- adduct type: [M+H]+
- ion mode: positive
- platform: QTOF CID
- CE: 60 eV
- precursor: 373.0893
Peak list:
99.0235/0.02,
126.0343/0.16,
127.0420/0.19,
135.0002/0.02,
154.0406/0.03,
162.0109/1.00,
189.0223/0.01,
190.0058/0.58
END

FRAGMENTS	190.0058 C10H5ClNO+, 162.0109 C9H5ClN+, 127.0420 C9H5N+, 126.0343 C9H4N+
FORMULA	C18H17ClN4OS
SMILES	Cc1csc(N2CCN(C(=O)c3ccc(Cl)c4cccnc34)CC2)n1
